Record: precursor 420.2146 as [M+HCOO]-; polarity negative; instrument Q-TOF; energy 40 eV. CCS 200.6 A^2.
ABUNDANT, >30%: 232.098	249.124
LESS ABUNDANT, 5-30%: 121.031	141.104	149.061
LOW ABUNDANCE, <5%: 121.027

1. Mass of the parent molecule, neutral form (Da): 375.2158
2. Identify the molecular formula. C20H29N3O4
3. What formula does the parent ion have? C21H30N3O6-
4. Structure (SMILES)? O=C(CCNC(=O)NC1CCCCC1)NCCc1ccc2c(c1)OCCO2
